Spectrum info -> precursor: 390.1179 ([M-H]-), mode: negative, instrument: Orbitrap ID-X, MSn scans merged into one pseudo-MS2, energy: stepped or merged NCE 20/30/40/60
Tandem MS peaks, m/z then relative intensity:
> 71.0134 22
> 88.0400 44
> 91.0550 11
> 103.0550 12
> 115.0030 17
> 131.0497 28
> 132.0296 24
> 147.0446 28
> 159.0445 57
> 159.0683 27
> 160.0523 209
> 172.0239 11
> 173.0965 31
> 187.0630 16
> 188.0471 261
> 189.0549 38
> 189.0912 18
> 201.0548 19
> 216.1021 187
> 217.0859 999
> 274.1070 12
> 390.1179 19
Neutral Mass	391.1267
Precursor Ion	C19H20NO8-
Fragments	217.0859 C13H13O3-; 216.1021 C13H14NO2-; 189.0549 C11H9O3-; 188.0471 C11H8O3-; 173.0965 C12H13O-; 160.0523 C10H8O2-; 159.0445 C10H7O2-; 88.0400 C3H6NO2-
Formula	C19H21NO8
Groups	carboxylic acid, amide, benzene ring
Name	EiM07-16913
Smiles	CCCc1cc(=O)oc2c(C)c(OCC(=O)NC(CC(=O)O)C(=O)O)ccc12
